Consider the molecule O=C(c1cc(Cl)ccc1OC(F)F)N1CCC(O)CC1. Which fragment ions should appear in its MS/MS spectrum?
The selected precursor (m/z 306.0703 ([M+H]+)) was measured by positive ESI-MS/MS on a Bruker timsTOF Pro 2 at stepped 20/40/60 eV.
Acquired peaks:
84.081:40[C5H10N+] 112.076:39[C6H10NO+] 132.082:93 156.987:32 204.987:45[C8H4ClF2O2+] 286.064:100[C13H14ClFNO3+] 306.070:37[C13H15ClF2NO3+]
